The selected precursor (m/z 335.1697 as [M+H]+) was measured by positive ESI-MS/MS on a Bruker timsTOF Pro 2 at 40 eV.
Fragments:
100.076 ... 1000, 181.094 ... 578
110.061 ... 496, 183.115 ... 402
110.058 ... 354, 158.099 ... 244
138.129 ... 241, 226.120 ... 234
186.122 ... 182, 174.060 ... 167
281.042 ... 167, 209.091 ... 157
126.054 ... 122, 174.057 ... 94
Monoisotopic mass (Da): 334.1617
PRECURSOR_FORMULA: C14H22F3N4O2+
State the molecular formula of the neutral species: C14H21F3N4O2
Suggested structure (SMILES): Cc1nc(CNC(=O)N2CCN(CC(F)(F)F)C(C)C2)oc1C
Name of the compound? N-[(4,5-dimethyl-1,3-oxazol-2-yl)methyl]-3-methyl-4-(2,2,2-trifluoroethyl)piperazine-1-carboxamide
